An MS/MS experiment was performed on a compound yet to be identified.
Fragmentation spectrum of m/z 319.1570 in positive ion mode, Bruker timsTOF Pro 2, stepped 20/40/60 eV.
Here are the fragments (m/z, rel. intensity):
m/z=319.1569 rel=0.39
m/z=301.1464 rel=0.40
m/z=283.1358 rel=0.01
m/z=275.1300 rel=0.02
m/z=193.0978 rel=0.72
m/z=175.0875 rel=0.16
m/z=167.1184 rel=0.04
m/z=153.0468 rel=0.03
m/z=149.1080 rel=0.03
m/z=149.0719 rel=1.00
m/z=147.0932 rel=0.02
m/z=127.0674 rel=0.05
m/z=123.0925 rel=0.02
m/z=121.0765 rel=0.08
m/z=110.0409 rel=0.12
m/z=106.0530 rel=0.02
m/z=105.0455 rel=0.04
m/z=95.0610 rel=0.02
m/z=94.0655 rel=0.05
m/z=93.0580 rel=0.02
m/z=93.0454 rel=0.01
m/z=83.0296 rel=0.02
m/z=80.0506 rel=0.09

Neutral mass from [M+H]+: 319.1570 - 1.0073 = 318.1497 Da.
formula_candidates=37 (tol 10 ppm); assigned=C16H19FN4O2; error=+1.6 ppm; rdbe=9
Product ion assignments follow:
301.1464 C16H18FN4O+, loss of water (H2O)
193.0978 C10H13N2O2+, loss of C6H7FN2
121.0765 C7H9N2+, loss of C9H11FN2O2
110.0409 C6H5FN+, loss of C10H15N3O2
94.0655 C6H8N+, loss of C10H12FN3O2
What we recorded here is rac-(5R,7S)-N-[(3-fluoropyridin-2-yl)methyl]-2,5,7-trimethyl-2H,4H,5H,7H-pyrano[3,4-c]pyrazole-3-carboxamide, with formula C16H19FN4O2 and SMILES CC1Cc2c(nn(C)c2C(=O)NCc2ncccc2F)C(C)O1.
